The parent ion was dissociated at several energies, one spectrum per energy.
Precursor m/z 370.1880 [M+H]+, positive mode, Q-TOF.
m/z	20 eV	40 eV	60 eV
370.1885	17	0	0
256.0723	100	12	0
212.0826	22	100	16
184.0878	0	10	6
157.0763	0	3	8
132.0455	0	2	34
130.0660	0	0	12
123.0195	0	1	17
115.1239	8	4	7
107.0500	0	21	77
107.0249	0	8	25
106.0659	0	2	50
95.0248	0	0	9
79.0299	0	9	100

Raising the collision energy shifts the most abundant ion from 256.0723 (C13H10N3O3+) to 79.0299 (C4H3N2+).
{"fragments": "256.0723 C13H10N3O3+, 212.0826 C12H10N3O+, 132.0455 C8H6NO+, 130.0660 C9H8N+, 123.0195 C5H3N2O2+, 107.0249 C5H3N2O+, 106.0659 C7H8N+, 79.0299 C4H3N2+", "formula": "C19H23N5O3", "smiles": "CCN1CCN(Cc2ccc(NC(=O)c3cnc(C(=O)O)cn3)cc2)CC1"}
